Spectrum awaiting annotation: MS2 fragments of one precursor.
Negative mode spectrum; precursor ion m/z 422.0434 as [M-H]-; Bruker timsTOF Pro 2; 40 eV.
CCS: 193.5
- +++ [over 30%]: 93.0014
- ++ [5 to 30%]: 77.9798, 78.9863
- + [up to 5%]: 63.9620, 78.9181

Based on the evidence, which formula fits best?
C19H22BrNO3S
Best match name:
N-[1-(3-bromophenyl)ethyl]-2-(3-phenylpropanesulfonyl)acetamide
Assigned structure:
c1cc(Br)cc(C(C)NC(=O)CS(=O)(=O)CCCc2ccccc2)c1
